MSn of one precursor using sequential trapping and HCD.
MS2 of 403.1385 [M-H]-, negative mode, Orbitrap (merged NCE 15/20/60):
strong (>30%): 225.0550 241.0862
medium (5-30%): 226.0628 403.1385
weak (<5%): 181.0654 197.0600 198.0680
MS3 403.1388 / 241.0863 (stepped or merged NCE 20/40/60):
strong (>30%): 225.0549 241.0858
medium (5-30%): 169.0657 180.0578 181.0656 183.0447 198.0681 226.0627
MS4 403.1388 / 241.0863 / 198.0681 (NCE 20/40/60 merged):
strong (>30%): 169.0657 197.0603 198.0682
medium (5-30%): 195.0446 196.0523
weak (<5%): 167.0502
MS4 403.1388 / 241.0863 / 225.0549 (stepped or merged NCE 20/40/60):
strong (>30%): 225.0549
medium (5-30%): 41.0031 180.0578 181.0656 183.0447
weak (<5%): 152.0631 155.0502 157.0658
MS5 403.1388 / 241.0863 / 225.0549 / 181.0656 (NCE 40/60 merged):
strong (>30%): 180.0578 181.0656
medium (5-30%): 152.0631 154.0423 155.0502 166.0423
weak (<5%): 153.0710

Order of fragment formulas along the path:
C21H23O8-, minus C6H10O5 gives C15H13O3-, minus C2H3O gives C13H10O2-
C21H23O8-, minus C6H10O5 gives C15H13O3-, minus CH4 gives C14H9O3-, minus CO2 gives C13H9O-
Question: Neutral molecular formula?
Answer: C21H24O8
Question: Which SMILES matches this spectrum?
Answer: COc1cc(O)cc(C=Cc2ccc(OC3OC(CO)C(O)C(O)C3O)cc2)c1
Question: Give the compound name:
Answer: Pinostilbenoside
Question: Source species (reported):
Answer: Pinus sibirica, Pinus sylvestris
